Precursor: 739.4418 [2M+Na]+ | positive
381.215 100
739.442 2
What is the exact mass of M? 358.2256
Predicted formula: C21H30N2O3
Instrument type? Bruker timsTOF Pro 2
Energy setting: stepped 20/40/60 eV
Collision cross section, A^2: 266.5
